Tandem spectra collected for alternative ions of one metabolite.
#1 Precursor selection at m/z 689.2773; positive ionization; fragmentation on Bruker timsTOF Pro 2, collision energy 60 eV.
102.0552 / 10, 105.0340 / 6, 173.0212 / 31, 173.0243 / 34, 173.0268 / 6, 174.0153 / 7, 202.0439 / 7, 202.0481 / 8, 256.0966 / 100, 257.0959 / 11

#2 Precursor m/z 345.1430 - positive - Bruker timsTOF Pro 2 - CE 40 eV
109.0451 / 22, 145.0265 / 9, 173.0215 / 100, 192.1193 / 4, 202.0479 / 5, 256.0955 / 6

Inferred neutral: 344.1350 from 689.2773 as [2M+H]+; 344.1357 from 345.1430 as [M+H]+
Q: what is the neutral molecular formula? C16H19F3N2O3. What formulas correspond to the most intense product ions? from the [2M+H]+ precursor, 256.0966 C15H14NO3+, 173.0212 C8H4F3O+, 105.0340 C7H5O+, 102.0552 C4H8NO2+. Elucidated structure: C(=O)(c1cccc(C(F)(F)F)c1)N1CCC(N(C)CC(=O)O)CC1. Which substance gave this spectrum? 2-[methyl({1-[3-(trifluoromethyl)benzoyl]piperidin-4-yl})amino]acetic acid.
